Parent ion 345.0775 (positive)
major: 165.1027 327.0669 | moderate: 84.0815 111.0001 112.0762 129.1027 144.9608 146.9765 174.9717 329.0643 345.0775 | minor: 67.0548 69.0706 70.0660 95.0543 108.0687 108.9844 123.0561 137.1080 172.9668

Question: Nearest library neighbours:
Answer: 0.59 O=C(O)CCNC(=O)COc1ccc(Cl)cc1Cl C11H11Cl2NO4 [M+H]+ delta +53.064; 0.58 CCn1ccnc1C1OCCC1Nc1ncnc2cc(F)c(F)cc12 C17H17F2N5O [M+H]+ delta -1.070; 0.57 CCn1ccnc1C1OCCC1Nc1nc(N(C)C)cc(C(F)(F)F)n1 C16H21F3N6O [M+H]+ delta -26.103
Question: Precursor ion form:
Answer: [M+H]+
Question: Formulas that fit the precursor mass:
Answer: C14H10ClFN8 (+0.4 ppm), C15H18Cl2N2O3 (+2.3 ppm), C13H15Cl2FN6 (-5.0 ppm), C18H14ClFN2O2 (-7.4 ppm); 116 CHNOPSFCl formulas within 10 ppm
Question: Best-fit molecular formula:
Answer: C15H18Cl2N2O3
Question: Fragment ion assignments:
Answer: 327.0669 C15H17Cl2N2O2+, 165.1027 C9H13N2O+, 112.0762 C6H10NO+
Question: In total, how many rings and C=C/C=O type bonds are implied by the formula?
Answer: 7
Question: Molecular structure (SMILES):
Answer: O=C(CCOc1cc(Cl)ccc1Cl)NCC1CCCC(=O)N1
Question: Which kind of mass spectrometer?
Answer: Bruker timsTOF Pro 2
Question: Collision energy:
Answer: stepped 20/40/60 eV
Question: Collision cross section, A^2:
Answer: 178.5
